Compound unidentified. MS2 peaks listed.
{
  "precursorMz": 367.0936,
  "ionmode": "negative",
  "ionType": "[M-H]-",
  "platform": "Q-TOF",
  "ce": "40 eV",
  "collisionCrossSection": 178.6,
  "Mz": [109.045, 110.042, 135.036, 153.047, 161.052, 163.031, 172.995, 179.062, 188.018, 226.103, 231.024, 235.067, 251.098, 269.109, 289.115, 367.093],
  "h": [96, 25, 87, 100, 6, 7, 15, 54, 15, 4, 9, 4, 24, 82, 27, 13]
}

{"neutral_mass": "368.1006", "precursor_ion": "C17H17F2N2O3S-", "formula": "C17H18F2N2O3S", "smiles": "CC(Cc1ccccc1F)NC(=O)c1cc(F)ccc1NS(C)(=O)=O"}
